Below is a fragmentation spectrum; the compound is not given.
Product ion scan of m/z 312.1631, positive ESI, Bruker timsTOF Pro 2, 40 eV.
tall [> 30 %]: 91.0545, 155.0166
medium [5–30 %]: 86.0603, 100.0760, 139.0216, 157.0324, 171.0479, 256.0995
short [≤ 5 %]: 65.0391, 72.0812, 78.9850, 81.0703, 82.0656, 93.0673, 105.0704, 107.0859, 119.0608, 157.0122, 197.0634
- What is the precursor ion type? [M+H]+
- Can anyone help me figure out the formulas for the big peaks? 256.0995 C12H18NO3S+; 171.0479 C8H11O2S+; 157.0324 C7H9O2S+; 155.0166 C7H7O2S+; 139.0216 C7H7OS+; 100.0760 C5H10NO+; 91.0545 C7H7+; 86.0603 C4H8NO+
- What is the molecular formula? C16H25NO3S
- how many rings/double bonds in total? 5
- What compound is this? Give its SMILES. Cc1ccc(S(=O)(=O)CC(C)NC2COC(C)(C)C2)cc1
- State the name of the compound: 5,5-dimethyl-N-[1-(4-methylbenzenesulfonyl)propan-2-yl]oxolan-3-amine
